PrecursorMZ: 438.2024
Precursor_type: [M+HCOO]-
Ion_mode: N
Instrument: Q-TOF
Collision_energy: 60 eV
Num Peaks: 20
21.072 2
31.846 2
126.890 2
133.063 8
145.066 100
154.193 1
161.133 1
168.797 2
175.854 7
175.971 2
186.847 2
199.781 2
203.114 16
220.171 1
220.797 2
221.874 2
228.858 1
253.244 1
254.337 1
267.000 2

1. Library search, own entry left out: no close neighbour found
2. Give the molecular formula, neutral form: C23H27N3O3
3. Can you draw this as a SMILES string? NC(=O)C1(c2ccccc2)CCN(C(=O)NCC2CCOc3ccccc32)CC1
